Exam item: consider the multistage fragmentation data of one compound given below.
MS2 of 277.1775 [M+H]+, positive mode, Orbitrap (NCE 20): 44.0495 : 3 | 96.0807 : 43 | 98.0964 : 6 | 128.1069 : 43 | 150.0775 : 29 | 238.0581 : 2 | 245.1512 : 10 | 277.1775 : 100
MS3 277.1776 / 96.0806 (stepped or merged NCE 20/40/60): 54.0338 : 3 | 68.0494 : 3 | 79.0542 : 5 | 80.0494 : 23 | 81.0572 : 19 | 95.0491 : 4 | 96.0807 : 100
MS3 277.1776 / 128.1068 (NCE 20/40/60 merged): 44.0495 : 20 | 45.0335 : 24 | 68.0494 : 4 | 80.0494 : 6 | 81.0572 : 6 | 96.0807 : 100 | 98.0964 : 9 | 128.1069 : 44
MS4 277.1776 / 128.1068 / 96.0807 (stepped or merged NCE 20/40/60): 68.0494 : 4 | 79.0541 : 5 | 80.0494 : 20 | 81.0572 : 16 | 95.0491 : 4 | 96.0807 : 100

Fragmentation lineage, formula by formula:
C13H21N6O+, minus C7H11N5O gives C6H10N+
C13H21N6O+, minus C6H7N5 gives C7H14NO+, minus CH4O gives C6H10N+
Give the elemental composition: C13H20N6O
Give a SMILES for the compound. COCC1(CNc2cc(C)nc3ncnn23)CCCN1
